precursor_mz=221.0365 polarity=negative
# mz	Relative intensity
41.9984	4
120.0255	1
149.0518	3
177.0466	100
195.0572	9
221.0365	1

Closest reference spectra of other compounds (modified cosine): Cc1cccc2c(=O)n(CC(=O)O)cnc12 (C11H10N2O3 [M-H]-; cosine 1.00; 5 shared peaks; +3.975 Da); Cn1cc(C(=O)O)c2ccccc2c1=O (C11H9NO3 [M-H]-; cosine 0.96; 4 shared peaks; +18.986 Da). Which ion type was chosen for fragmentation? [M-H]-. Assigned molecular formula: C10H7FN2O3. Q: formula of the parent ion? C10H6FN2O3-. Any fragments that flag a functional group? 41.9984 = cyanate. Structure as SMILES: O=C(O)Cn1cnc2ccc(F)cc2c1=O. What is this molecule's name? 2-(6-fluoro-4-oxo-3,4-dihydroquinazolin-3-yl)acetic acid. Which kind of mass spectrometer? Orbitrap ID-X. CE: NCE 20%.
